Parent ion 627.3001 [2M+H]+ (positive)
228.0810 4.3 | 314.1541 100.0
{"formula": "C14H23N3O3S", "instrument": "Bruker timsTOF Pro 2", "collision_energy": "20 eV", "ccs": "241.2"}
